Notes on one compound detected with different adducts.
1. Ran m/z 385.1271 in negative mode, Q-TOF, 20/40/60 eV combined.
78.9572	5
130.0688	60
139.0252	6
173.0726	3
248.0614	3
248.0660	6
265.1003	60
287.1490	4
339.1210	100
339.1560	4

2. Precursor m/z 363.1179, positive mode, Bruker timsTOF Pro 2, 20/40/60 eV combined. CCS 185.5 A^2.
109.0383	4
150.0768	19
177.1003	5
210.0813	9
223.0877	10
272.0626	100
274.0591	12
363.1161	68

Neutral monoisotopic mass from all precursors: 340.1289 from 385.1271 as [M+HCOO]-, 340.1287 from 363.1179 as [M+Na]+.
FORMULA	C16H24N2O2S2
FRAGMENTS	from the [M+Na]+ precursor, 272.0626 C9H17N2NaO2S2+; 223.0877 C9H16N2NaOS+; 210.0813 C10H14N2OS+; 177.1003 C8H14N2NaO+; 150.0768 C6H11N2NaO+
SMILES	CC1CN(C(=O)NCCS(=O)Cc2ccccc2)CC(C)S1
